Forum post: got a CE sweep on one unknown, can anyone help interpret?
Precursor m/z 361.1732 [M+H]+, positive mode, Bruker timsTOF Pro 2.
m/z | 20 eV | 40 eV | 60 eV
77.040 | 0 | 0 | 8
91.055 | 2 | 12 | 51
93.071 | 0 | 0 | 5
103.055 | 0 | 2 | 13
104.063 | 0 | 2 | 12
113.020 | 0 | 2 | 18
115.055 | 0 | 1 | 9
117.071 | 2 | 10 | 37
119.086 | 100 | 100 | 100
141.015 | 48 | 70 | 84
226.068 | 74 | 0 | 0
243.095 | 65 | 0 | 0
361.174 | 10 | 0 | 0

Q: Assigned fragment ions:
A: 243.095 C11H13F2N2O2+, 226.068 C11H10F2NO2+, 141.015 C7H3F2O+, 113.020 C6H3F2+
Q: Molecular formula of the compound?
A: C20H22F2N2O2
Q: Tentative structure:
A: Cc1ccccc1C(C)NC(=O)CCCNC(=O)c1ccc(F)cc1F
